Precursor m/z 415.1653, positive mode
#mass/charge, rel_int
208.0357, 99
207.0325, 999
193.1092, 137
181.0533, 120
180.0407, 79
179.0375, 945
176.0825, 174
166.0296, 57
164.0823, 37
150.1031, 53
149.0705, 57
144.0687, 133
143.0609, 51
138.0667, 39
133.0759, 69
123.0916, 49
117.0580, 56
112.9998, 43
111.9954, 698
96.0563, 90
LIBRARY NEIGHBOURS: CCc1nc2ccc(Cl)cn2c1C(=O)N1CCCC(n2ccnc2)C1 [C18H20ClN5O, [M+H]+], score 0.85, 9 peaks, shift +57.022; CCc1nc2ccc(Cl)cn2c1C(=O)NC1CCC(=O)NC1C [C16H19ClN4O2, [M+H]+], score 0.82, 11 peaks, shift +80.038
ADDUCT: [M+H]+
CANDIDATE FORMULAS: C20H23ClN6O2 (+2.2 ppm), C15H28F6N2S2 (-4.3 ppm), C16H29Cl2FN4O3 (-5.0 ppm), C12H24F2N8O4S (-7.0 ppm); 161 CHNOPSFCl formulas within 10 ppm
FORMULA: C20H23ClN6O2
FRAGMENTS: 207.0325 C10H8ClN2O+, 179.0375 C9H8ClN2+, 176.0825 C9H10N3O+
RDBE: 12
SMILES: C1CCN(C(=O)c2c(CC)nc3ccc(Cl)cn23)CC1c1n[nH]cc1NC(C)=O
INSTRUMENT: Bruker timsTOF Pro 2
COLLISION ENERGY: 60 eV
CCS: 188.9
